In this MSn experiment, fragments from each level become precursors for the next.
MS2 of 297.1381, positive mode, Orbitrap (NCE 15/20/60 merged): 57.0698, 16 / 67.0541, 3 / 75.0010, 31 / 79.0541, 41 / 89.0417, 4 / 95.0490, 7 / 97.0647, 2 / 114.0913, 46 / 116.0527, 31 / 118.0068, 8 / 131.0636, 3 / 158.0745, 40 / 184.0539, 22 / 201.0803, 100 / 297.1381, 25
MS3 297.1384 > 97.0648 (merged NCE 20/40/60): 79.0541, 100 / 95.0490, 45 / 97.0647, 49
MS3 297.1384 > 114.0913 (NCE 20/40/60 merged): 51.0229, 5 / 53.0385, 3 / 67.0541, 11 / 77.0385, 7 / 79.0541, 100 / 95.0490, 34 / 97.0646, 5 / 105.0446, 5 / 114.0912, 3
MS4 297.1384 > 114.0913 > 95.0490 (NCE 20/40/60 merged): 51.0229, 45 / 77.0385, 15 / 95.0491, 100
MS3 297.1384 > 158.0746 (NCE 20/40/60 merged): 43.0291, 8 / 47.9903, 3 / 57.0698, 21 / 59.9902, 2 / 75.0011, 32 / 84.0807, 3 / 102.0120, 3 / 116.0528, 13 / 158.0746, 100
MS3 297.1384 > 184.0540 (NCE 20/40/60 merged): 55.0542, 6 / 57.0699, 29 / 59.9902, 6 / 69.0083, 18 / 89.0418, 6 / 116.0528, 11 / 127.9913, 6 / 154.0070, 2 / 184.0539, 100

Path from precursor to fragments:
C13H21N4O2S+ -(C7H12N4OS)-> C6H9O+
C13H21N4O2S+ -(C7H9N3OS)-> C6H12NO+ -(H5N)-> C6H7O+
C13H21N4O2S+ -(C7H9NO2)-> C6H12N3S+
C13H21N4O2S+ -(C6H11NO)-> C7H10N3OS+
Adduct: [M+H]+
Formula: C13H20N4O2S
Smiles: c1(C(C)(C)C)nsc(NC(=O)NC2C=CC(CO)C2)n1
